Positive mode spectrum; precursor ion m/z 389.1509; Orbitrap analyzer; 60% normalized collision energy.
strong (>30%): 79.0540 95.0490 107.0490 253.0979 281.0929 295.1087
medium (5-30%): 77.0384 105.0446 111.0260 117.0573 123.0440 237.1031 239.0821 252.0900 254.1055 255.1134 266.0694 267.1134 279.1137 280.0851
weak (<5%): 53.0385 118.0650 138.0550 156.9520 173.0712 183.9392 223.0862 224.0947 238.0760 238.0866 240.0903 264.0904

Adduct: [M+H]+
Formula: C23H20N2O4
Smiles: COc1ccc2oc(-c3cccc(NC(=O)COc4ccccc4)c3C)nc2c1
